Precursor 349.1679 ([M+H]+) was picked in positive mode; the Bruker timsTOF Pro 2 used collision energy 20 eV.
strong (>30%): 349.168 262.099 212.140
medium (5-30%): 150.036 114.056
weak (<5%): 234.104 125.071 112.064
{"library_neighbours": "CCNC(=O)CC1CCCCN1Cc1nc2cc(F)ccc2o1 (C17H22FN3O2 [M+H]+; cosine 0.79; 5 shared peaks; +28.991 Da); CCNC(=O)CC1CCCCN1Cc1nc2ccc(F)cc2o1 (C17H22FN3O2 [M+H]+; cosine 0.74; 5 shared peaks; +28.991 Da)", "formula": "C17H21FN4O3", "fragments": "262.099 C13H13FN3O2+; 150.036 C8H5FNO+; 114.056 C5H8NO2+", "smiles": "O=C(N1CCOCC1)N1CCN(Cc2nc3ccc(F)cc3o2)CC1"}
